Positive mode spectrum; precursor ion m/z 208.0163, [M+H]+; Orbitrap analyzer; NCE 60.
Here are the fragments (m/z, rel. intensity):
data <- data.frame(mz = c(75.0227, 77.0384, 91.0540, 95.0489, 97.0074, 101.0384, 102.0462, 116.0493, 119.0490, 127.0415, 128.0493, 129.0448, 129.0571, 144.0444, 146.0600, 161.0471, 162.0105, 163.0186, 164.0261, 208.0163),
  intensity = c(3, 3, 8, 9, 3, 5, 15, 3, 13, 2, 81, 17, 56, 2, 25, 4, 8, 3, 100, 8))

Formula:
C10H6ClNO2
Can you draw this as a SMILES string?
O=C(O)c1ccc2ncccc2c1Cl
